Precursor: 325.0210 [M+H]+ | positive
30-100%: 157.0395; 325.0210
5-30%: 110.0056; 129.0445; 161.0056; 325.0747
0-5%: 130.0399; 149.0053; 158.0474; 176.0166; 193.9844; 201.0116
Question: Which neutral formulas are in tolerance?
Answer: C15H8N4OS2 (-0.7 ppm), C9H11Cl2FN6S (+3.2 ppm), C8H14F2O7S2 (-3.6 ppm); 54 CHNOPSFCl formulas within 5 ppm
Question: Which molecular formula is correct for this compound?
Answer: C15H8N4OS2
Question: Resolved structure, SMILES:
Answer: s1cccc1-c1nnc2sc(-c3cc4ccccc4o3)nn12
Question: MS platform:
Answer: Orbitrap ID-X
Question: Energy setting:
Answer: merged NCE 20/45/60
